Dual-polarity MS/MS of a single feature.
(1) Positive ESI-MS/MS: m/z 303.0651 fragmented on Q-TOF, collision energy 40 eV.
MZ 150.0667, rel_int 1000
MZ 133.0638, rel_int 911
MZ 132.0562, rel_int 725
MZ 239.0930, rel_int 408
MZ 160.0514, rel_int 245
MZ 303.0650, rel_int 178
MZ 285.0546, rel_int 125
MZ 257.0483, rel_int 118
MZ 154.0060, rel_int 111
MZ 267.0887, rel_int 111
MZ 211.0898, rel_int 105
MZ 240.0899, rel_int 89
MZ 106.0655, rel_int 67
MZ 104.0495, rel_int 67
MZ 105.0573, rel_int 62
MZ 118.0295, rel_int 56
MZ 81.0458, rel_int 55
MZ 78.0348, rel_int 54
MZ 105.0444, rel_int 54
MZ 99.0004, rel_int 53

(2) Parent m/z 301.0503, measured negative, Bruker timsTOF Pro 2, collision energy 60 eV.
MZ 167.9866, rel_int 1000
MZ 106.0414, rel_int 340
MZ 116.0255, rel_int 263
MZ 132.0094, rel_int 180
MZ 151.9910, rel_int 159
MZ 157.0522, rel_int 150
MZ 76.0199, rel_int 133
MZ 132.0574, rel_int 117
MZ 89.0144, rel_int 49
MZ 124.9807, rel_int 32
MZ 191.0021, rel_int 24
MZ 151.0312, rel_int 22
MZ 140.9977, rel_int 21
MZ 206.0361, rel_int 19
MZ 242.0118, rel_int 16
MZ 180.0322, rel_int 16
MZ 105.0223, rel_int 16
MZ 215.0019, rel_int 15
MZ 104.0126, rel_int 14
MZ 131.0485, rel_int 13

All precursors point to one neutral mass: 302.0578 from 303.0651 as [M+H]+, 302.0576 from 301.0503 as [M-H]-.
FORMULA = C14H11ClN4O2
FRAGMENTS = from the [M-H]- precursor, 167.9866 C7H3ClNO2-, 157.0522 C8H5N4-, 151.9910 C7H3ClNO-, 132.0094 C7H2NO2-, 116.0255 C6H2N3-
SMILES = Cc1[nH]nc2ncc(C(=O)Nc3cccc(Cl)c3O)cc12
